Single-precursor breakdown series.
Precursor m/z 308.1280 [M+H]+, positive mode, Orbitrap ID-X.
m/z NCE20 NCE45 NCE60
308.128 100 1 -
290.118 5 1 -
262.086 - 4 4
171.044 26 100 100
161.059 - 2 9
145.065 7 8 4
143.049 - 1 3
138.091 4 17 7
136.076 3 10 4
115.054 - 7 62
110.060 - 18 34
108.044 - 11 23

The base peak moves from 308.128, C19H18NO3+, at the lowest energy to 171.044, C11H7O2+, at the highest.
{"formula": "C19H17NO3", "smiles": "CCOc1ccc(NC(=O)c2cc3ccccc3cc2O)cc1"}
